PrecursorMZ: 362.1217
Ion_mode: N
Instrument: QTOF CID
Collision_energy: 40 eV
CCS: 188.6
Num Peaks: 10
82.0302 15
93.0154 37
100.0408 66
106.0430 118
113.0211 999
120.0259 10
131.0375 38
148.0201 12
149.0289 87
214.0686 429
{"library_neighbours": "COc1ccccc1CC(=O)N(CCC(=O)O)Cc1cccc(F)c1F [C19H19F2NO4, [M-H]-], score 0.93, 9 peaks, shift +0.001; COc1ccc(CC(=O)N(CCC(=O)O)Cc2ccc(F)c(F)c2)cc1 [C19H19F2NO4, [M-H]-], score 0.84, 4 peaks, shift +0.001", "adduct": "[M-H]-", "neutral_mass": "363.1282", "formula": "C19H19F2NO4", "fragments": "214.0686 C10H10F2NO2-; 113.0211 C6H3F2-; 106.0430 C7H6O-; 100.0408 C4H6NO2-", "groups": "carboxylic acid, amide, methoxy, benzene ring, aryl fluoride", "smiles": "COc1ccc(CC(=O)N(CCC(=O)O)Cc2cccc(F)c2F)cc1"}
